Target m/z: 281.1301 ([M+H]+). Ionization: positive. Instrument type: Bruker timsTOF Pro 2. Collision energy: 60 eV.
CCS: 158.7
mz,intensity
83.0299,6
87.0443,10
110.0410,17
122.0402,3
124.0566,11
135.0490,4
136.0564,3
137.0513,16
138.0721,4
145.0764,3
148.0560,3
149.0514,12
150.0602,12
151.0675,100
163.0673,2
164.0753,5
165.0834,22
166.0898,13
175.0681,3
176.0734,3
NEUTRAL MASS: 280.1223
PRECURSOR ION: C14H18FN2O3+
FRAGMENTS: 166.0898 C9H11FN2+; 165.0834 C9H10FN2+; 151.0675 C8H8FN2+; 150.0602 C8H7FN2+; 149.0514 C8H6FN2+; 137.0513 C7H6FN2+; 124.0566 C7H7FN+; 110.0410 C6H5FN+
FORMULA: C14H17FN2O3
RDBE: 7
GROUPS: amide; aniline nitrogen; benzene ring; aryl fluoride
SMILES: CN1CCN(C(=O)C2COCCO2)c2cc(F)ccc21
NAME: 4-(1,4-dioxane-2-carbonyl)-6-fluoro-1-methyl-1,2,3,4-tetrahydroquinoxaline
